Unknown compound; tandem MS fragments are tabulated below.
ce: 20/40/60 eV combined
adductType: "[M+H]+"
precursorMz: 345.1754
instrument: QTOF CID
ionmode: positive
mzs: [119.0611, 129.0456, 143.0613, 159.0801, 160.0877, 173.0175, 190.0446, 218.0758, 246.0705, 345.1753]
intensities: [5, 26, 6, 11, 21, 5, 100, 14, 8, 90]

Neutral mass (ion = [M+H]+): 345.1754 - 1.0073 = 344.1681 Da.
Note: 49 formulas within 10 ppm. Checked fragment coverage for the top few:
C15H25FN4O2S -0.3 ppm, 100%
C16H29N2O2PS -1.8 ppm, 97%
C18H24N4OS +3.0 ppm, 100%
C16H26FN2O3P +4.7 ppm, 100%
C11H21FN10S +7.5 ppm, 97%
Fragment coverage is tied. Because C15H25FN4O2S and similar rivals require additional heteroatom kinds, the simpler C18H24N4OS is chosen (+3.0 ppm; RDBE 9).
Here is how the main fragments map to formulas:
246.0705 C12H12N3OS+, loss of C6H13N
218.0758 C11H12N3S+, loss of C7H13NO
190.0446 C9H8N3S+, loss of C9H17NO
173.0175 C9H5N2S+, loss of C9H20N2O
160.0877 C9H10N3+, loss of C9H15NOS
143.0613 C9H7N2+, loss of C9H18N2OS
129.0456 C8H5N2+, loss of C10H20N2OS
Which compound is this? 2-{[(4-aminoquinazolin-2-yl)methyl]sulfanyl}-1-(azepan-1-yl)propan-1-one, C18H24N4OS, SMILES CC(SCc1nc(N)c2ccccc2n1)C(=O)N1CCCCCC1.
